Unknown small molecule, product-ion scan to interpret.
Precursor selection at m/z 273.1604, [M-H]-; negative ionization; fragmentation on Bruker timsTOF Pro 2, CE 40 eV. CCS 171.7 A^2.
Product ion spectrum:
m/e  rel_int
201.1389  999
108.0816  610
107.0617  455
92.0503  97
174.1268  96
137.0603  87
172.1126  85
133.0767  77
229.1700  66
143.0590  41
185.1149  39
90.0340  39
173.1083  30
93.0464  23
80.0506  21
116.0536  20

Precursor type [M-H]-; M(neutral) = 273.1604 + 1.0073 = 274.1677 Da.
10 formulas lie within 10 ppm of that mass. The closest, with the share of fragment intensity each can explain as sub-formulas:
C16H22N2O2 -1.6 ppm, 74%
C9H19FN8O +4.0 ppm, 73%
C9H22N8S -4.1 ppm, 30%
C12H18N8 +8.1 ppm, 33%
For C16H22N2O2, m/z 229.1700 corresponds to C15H21N2-; C9H19FN8O offers no such fragment.
Record: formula C16H22N2O2; mass accuracy -1.6 ppm; RDBE 7; chosen by fragment support.
Working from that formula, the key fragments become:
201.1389 C13H17N2-, loss of C3H4O2
174.1268 C12H16N-, loss of C4H5NO2
172.1126 C12H14N-, loss of C4H7NO2
137.0603 C8H9O2-, loss of C8H12N2
133.0767 C8H9N2-, loss of C8H12O2
107.0617 C6H7N2-, loss of C10H14O2
92.0503 C6H6N-, loss of C10H15NO2
Rough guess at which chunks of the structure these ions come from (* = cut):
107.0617 *n1cc(C2CC2)cn1
Solution: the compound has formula C16H22N2O2 and SMILES O=C(O)C1(n2cc(C3CC3)cn2)CCCC2(CCC2)C1.
